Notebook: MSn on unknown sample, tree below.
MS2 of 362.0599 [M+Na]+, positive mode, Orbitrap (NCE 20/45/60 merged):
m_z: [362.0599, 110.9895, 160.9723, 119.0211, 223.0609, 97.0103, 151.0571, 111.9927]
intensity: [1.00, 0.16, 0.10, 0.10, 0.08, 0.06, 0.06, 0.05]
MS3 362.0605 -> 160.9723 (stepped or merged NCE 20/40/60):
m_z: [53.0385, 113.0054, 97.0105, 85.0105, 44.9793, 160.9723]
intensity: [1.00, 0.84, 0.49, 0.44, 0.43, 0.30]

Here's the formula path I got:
C14H17N3NaO3S2+ -(C9H12N3NaO)-> C5H5O2S2+
Composition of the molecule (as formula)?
C14H17N3O3S2
Structure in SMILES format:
c1cc(C)sc1S(=O)(=O)N1CCCC(Oc2ncccn2)C1
